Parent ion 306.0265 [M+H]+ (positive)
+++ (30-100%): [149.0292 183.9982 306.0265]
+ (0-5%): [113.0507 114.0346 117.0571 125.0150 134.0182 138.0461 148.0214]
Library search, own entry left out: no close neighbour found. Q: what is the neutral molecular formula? C14H9ClFN3S. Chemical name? N-[4-(3-chlorophenyl)-1,3-thiazol-2-yl]-5-fluoropyridin-2-amine. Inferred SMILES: Fc1ccc(Nc2nc(-c3cccc(Cl)c3)cs2)nc1. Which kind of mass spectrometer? Orbitrap ID-X. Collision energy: merged NCE 20/45/60.
